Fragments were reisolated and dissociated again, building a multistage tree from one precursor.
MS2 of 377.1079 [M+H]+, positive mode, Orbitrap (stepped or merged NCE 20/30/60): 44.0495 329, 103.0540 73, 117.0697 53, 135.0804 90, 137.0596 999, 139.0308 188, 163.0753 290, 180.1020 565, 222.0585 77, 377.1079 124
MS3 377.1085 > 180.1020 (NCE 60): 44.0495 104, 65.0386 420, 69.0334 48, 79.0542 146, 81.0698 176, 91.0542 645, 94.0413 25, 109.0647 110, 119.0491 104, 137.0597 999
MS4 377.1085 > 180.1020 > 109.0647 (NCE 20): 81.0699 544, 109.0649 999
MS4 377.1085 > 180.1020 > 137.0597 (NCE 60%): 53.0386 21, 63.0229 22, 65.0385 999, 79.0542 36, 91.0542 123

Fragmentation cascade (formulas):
C19H22ClN2O2S+ -(C9H8ClNS)-> C10H14NO2+ -(C3H5NO)-> C7H9O+
C19H22ClN2O2S+ -(C9H8ClNS)-> C10H14NO2+ -(C2H5N)-> C8H9O2+
Deduce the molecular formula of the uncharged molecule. C19H21ClN2O2S. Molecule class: Organoheterocyclic compounds / Benzazepines. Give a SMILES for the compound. Oc1cc2c(cc1O)CN(C(=S)NCCc1ccc(Cl)cc1)CCC2. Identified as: TO0A0464.
